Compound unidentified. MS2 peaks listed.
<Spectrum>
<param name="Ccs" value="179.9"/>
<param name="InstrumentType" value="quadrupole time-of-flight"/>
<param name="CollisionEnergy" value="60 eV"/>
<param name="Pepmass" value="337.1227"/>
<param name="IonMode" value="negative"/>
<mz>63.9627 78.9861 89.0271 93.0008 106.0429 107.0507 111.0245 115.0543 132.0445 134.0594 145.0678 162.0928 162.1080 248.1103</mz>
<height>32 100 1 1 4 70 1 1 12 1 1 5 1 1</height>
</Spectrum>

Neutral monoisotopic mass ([M-H]-): 337.1227 + 1.0073 = 338.1300 Da
Only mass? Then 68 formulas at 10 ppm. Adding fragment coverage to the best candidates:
C16H22N2O4S -0.2 ppm, 100%
C10H23N6O3PS +2.9 ppm, 100%
C9H19FN8O3S +4.4 ppm, 100%
C14H27O5PS -5.0 ppm, 97%
Tie-break: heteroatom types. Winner C16H22N2O4S (-0.2 ppm, RDBE 7); runner-up C10H23N6O3PS needs more element kinds.
Product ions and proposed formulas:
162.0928 C10H12NO-, loss of C6H9NO3S
132.0445 C8H6NO-, loss of C8H15NO3S
107.0507 C7H7O-, loss of C9H14N2O3S
78.9861 CH3O2S-, loss of C15H18N2O2
63.9627 O2S-, loss of C16H21N2O2
Assign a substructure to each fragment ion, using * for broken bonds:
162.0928 *NC1CCOc2c(C)cccc21
107.0507 *Oc1c(*)cccc1C
78.9861 *S(C)(=O)=O
This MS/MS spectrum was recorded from Cc1cccc2c1OCCC2NC(=O)N1CCC(S(C)(=O)=O)C1, which has the formula C16H22N2O4S.
